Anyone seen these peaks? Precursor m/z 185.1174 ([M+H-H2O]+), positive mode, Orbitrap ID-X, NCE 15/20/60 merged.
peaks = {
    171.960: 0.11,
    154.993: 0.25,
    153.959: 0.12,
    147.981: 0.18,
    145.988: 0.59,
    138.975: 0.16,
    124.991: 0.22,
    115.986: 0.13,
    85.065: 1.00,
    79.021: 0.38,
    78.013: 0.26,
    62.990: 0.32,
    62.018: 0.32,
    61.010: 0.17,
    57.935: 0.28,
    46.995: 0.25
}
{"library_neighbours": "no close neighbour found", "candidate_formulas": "C10H18O4 (+0.9 ppm)", "formula": "C10H18O4", "precursor_ion": "C10H17O3+", "fragments": "85.065 C5H9O+", "class": "Lipids and lipid-like molecules > Fatty Acyls > Fatty alcohols", "smiles": "C(O)(CCC(C)O)CC1CCC(=O)O1"}
